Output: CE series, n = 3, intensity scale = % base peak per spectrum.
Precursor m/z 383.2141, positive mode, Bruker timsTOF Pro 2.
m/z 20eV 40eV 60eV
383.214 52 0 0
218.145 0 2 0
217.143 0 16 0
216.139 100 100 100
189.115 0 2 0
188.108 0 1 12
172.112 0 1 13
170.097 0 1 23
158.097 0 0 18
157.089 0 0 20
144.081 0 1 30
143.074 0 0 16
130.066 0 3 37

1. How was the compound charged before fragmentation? [M+H]+
2. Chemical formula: C23H27FN2O2
3. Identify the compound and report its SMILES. CC(C(=O)NCCc1ccc(F)cc1)N1CC2(CCOCC2)c2ccccc21
